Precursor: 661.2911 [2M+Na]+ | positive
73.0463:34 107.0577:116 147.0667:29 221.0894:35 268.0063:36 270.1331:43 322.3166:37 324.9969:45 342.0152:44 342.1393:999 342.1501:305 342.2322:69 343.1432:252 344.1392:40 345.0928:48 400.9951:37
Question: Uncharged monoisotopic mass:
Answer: 319.1508
Question: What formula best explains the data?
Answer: C14H20F3N3O2
Question: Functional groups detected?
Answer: amide; piperidine; trifluoromethyl
Question: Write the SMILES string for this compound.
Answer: CCCc1noc(CCC(=O)N2CCCC(C(F)(F)F)C2)n1
Question: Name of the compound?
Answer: 3-(3-propyl-1,2,4-oxadiazol-5-yl)-1-[3-(trifluoromethyl)piperidin-1-yl]propan-1-one
Question: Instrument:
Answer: Bruker timsTOF Pro 2
Question: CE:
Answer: 60 eV
Question: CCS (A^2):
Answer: 237.5
